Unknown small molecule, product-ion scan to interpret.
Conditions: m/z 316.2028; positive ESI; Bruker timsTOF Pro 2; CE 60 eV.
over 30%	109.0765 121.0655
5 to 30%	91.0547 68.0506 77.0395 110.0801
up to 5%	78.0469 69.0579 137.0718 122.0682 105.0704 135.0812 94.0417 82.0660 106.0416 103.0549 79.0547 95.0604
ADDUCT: [M+H]+
NEUTRAL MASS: 315.1947
PRECURSOR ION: C18H26N3O2+
FRAGMENTS: 121.0655 C8H9O+, 109.0765 C6H9N2+, 91.0547 C7H7+
DIAGNOSTIC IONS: 121.0655 = methoxybenzyl; 91.0547 = benzyl/tropylium; 77.0395 = phenyl
FORMULA: C18H25N3O2
RDBE: 8
GROUPS: amide, methoxy, benzene ring, pyrazole
SMILES: COc1ccc(CC(C)(C)NC(=O)Cc2c(C)n[nH]c2C)cc1
